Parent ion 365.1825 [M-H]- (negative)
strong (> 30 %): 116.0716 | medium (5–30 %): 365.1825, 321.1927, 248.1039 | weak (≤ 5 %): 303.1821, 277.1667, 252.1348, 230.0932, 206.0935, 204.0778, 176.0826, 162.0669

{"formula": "C17H26N4O5", "groups": "carboxylic acid, amide, morpholine, pyrimidine", "smiles": "CCCN(CC(=O)O)C(=O)CCc1c(C)nc(N2CCOCC2)[nH]c1=O", "instrument": "Bruker timsTOF Pro 2", "collision_energy": "20/40/60 eV combined", "ccs": "193.5"}
